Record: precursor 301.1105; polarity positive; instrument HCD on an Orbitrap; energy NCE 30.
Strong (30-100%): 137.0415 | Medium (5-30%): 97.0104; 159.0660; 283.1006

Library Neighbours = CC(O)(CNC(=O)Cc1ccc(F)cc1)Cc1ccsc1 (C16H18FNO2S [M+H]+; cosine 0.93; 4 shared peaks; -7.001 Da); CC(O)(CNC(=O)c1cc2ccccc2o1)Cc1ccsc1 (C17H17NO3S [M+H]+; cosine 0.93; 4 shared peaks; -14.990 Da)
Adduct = [M+H]+
Candidate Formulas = C9H19Cl2FN6 (0.0 ppm), C7H15ClF2N8O (+2.3 ppm), C15H16N4OS (-4.2 ppm); 20 CHNOPSFCl formulas within 5 ppm
Formula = C15H16N4OS
Fragments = 283.1006 C15H15N4S+, 159.0660 C8H7N4+, 137.0415 C8H9S+, 97.0104 C5H5S+
Neutral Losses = H2O (water) to 283.1006
Groups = alcohol, pyridine, thiophene, pyrimidine
Smiles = CC(O)(CNc1ncnc2cnccc12)Cc1ccsc1
